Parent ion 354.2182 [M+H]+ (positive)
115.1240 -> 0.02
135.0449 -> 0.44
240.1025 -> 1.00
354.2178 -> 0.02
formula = C21H27N3O2
precursor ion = C21H28N3O2+
groups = amide; methoxy; tertiary amine; benzene ring; piperazine
smiles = CCN1CCN(Cc2ccc(NC(=O)c3ccccc3OC)cc2)CC1
instrument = Bruker timsTOF Pro 2
collision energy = 20 eV
ccs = 197.7
